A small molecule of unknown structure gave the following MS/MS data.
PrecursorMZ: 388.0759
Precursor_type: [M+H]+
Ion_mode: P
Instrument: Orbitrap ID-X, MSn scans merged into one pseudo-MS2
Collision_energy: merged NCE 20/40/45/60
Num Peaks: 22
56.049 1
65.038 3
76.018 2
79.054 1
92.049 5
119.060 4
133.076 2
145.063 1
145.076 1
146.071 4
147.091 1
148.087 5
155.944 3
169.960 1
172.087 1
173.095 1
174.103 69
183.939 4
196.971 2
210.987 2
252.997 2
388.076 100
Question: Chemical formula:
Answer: C17H18BrN5O
Question: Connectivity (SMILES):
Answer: n1nc2c(cc1N1CC(N(C)C(=O)c3cncc(Br)c3)C1)CCC2
